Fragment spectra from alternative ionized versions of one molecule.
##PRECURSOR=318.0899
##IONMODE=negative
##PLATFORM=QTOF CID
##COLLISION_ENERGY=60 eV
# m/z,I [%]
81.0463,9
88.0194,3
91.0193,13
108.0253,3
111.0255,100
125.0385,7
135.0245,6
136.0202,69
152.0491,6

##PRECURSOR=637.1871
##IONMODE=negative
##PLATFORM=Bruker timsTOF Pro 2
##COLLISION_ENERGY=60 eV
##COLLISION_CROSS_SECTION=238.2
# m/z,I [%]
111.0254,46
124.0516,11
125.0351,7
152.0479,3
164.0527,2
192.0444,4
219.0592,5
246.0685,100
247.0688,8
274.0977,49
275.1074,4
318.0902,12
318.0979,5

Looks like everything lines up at 319.0972 from 318.0899 as [M-H]-, 319.0972 from 637.1871 as [2M-H]- neutral.
1. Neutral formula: C15H14FN3O4
2. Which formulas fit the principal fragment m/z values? from the [2M-H]- precursor, 246.0685 C12H9FN3O2-, 125.0351 C5H5N2O2-, 124.0516 C5H6N3O-, 111.0254 C6H4FO-
3. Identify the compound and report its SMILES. Cn1ncc(C(=O)O)c1C(=O)NC1CCOc2ccc(F)cc21
